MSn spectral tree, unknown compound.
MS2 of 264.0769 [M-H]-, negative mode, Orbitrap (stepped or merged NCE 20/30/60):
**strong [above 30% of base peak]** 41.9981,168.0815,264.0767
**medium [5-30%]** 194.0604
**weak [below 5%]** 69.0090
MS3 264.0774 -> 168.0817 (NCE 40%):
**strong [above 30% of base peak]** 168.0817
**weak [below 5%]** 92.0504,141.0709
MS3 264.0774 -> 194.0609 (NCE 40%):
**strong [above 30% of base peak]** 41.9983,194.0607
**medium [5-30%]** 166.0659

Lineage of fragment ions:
C15H10N3O2- -(C3N2O2)-> C12H10N-
C15H10N3O2- -(C2H2N2O)-> C13H8NO-
Suggest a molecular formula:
C15H11N3O2
Predicted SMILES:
N#CC(=NO)C(=O)Nc1ccc(-c2ccccc2)cc1
Title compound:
DHODH-IN-11
